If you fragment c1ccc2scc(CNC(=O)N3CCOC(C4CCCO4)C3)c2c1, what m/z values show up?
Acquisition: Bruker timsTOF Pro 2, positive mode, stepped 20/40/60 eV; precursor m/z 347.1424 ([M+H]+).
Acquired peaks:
147.027 100 C9H7S+
184.097 22 C9H14NO3+
158.118 15 C8H16NO2+
213.124 9 C10H17N2O3+
97.065 8 C6H9O+
149.024 6
114.056 6 C5H8NO2+
85.065 5 C5H9O+
74.060 5 C3H8NO+
347.143 5 C18H23N2O3S+
71.050 3 C4H7O+
72.045 2 C3H6NO+
Ion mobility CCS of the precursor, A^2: 176.4
